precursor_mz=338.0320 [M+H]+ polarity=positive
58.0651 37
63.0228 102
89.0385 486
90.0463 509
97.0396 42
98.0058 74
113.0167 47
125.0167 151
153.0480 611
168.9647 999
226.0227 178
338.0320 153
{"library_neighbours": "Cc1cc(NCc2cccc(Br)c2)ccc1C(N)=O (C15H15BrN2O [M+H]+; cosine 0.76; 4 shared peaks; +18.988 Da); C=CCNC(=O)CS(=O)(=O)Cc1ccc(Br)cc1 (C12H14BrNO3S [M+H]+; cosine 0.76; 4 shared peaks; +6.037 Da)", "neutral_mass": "337.0248", "formula": "C14H16BrN3S", "fragments": "168.9647 C7H6Br+; 153.0480 C7H9N2S+; 90.0463 C7H6+", "smiles": "Brc1ccc(CNCCCSc2ncccn2)cc1", "instrument": "Orbitrap ID-X, MSn scans merged into one pseudo-MS2", "collision_energy": "merged NCE 20/30/40/60"}
